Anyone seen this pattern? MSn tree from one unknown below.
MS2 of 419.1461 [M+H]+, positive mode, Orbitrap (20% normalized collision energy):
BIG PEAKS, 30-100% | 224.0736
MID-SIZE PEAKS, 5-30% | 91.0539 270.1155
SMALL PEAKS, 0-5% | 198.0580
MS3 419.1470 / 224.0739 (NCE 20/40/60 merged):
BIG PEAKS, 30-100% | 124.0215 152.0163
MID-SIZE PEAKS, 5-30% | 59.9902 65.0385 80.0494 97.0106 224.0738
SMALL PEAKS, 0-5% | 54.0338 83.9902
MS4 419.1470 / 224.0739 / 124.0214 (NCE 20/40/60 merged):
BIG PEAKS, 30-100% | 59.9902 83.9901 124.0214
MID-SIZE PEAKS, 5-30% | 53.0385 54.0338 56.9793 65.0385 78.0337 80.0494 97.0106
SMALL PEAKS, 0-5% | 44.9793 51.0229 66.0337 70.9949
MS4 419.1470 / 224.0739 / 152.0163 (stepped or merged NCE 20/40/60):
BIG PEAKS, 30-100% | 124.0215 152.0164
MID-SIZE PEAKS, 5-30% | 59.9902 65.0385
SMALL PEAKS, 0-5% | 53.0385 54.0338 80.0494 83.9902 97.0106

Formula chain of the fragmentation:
C21H27N2O3S2+, minus C10H13NOS gives C11H14NO2S+, minus C5H8O2 gives C6H6NS+
C21H27N2O3S2+, minus C10H13NOS gives C11H14NO2S+, minus C4H8O gives C7H6NOS+
1. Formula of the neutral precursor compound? C21H26N2O3S2
2. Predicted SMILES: CCOC(=O)c1c(NC(=S)NCc2ccccc2)sc2c1CC(C)(CC)OC2
